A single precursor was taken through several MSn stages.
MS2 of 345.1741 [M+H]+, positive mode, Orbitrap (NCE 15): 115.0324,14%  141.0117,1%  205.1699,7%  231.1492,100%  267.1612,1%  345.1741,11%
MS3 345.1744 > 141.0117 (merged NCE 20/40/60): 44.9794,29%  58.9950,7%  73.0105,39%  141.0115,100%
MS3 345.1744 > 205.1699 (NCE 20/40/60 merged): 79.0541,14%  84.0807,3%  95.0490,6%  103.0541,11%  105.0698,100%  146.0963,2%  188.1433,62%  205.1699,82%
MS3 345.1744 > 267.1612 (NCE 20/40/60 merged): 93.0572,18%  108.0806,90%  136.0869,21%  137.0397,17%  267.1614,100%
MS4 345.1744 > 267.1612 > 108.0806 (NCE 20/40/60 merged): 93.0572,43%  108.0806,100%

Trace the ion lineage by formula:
C18H25N4OS+ -(C13H20N2)-> C5H5N2OS+
C18H25N4OS+ -(C5H4N2OS)-> C13H21N2+
Neutral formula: C18H24N4OS. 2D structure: C(CN1CCC(NC(=O)Nc2ncc(C)s2)CC1)c1ccccc1.
